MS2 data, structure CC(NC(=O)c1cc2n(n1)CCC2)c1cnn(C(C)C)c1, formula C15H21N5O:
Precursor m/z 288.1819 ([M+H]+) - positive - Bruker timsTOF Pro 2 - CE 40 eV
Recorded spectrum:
95.0616 (71)[C5H7N2+]  135.0561 (100)[C7H7N2O+]  137.1085 (12)[C8H13N2+]
